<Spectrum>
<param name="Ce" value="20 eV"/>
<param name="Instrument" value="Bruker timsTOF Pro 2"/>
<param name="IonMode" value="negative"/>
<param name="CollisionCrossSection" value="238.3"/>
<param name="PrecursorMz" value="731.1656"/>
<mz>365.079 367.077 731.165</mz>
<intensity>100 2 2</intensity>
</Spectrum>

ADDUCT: [2M-H]-
NEUTRAL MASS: 366.0861
FORMULA: C14H17F3N2O4S
